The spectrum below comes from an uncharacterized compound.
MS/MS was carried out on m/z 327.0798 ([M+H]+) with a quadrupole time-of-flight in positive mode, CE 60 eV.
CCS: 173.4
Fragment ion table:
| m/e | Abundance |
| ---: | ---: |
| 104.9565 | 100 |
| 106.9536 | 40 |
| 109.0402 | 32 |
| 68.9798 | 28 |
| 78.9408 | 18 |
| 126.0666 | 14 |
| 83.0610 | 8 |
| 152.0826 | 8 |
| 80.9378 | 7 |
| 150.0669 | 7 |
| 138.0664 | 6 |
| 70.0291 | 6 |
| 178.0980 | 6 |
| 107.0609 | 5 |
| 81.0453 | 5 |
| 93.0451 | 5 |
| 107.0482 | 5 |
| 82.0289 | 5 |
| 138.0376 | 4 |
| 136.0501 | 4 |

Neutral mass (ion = [M+H]+): 327.0798 - 1.0073 = 326.0725 Da.
Elemental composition C12H15ClN6OS (+2.7 ppm, RDBE 8), picked from 86 formulas within 10 ppm.
How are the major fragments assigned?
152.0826 C7H10N3O+, loss of C5H6ClN3S
150.0669 C7H8N3O+, loss of C5H8ClN3S
126.0666 C5H8N3O+, loss of C7H8ClN3S
109.0402 C5H5N2O+, loss of C7H11ClN4S
83.0610 C4H7N2+, loss of C8H9ClN4OS
Annotation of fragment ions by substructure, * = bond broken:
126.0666 *N(*)c1nccc(OC)n1
109.0402 *c1nccc(OC)n1
83.0610 *N1CCN(*)CC1
Our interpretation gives 2-{4-[(5-chloro-1,2,3-thiadiazol-4-yl)methyl]piperazin-1-yl}-4-methoxypyrimidine (C12H15ClN6OS): COc1ccnc(N2CCN(Cc3nnsc3Cl)CC2)n1
